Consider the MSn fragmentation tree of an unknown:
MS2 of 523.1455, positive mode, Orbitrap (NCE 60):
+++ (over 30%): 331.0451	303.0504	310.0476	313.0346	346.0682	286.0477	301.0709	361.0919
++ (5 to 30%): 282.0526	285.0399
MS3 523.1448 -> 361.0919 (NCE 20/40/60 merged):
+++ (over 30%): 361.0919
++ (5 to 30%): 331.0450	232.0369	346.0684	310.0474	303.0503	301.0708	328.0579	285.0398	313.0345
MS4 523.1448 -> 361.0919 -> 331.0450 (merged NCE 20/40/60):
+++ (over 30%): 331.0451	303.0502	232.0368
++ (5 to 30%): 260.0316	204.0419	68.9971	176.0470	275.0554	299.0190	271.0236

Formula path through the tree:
C24H27O13+ -(C6H10O5)-> C18H17O8+ -(C2H6)-> C16H11O8+
adduct	[M+H]+
formula	C24H26O13
smiles	COc1cc(OC)c(-c2coc3cc(OC4OC(CO)C(O)C(O)C4O)c(OC)c(O)c3c2=O)cc1O
